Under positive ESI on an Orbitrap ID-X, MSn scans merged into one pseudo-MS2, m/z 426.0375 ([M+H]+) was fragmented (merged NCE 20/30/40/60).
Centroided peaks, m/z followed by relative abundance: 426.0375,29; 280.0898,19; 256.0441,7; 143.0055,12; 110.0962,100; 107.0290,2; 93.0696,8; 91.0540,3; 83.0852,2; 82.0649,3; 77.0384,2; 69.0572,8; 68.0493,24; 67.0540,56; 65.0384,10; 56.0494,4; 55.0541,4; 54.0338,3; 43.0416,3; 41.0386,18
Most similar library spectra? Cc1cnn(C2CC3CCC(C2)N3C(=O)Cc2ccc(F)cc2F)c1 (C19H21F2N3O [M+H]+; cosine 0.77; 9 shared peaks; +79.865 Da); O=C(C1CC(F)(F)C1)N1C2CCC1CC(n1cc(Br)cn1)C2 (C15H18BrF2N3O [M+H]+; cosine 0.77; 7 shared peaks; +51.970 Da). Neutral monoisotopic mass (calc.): 425.0306. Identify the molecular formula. C18H18BrClFN3O. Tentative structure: O=C(Cc1c(F)cccc1Cl)N1C2CCC1CC(n1cc(Br)cn1)C2.
